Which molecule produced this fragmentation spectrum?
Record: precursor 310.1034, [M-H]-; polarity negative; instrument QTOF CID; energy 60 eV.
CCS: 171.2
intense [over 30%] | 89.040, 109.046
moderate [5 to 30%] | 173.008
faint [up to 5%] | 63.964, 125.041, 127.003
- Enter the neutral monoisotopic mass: 311.1104
- The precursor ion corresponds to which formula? C14H17FN3O2S-
- Peak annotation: 173.008 C7H6FO2S-, 109.046 C7H6F-
- Identify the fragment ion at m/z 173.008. C7H6FO2S-
- To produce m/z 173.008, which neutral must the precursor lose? C7H11N3
- Candidate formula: C14H18FN3O2S
- Equivalents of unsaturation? 7
- Which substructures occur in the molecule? aniline nitrogen; sulfonamide; benzene ring; pyrazole; aryl fluoride
- Enter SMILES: Cc1c(F)cccc1S(=O)(=O)Nc1cnn(C(C)(C)C)c1
- Compound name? N-(1-tert-butyl-1H-pyrazol-4-yl)-3-fluoro-2-methylbenzene-1-sulfonamide
